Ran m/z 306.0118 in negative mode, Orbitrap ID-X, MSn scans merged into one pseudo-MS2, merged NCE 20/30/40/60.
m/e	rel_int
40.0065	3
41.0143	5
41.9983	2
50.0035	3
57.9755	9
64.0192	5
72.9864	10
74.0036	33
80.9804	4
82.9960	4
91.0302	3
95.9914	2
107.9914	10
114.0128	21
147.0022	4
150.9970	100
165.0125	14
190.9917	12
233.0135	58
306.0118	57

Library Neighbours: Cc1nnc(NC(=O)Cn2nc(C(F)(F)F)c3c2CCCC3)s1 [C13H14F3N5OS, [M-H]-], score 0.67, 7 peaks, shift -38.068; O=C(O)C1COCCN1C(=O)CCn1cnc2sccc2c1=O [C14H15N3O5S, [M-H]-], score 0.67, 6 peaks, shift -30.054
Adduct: [M-H]-
Formula: C11H9N5O2S2
Diagnostic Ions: 41.9983 = cyanate
Rdbe: 10
Smiles: Cc1nnc(NC(=O)Cn2cnc3sccc3c2=O)s1
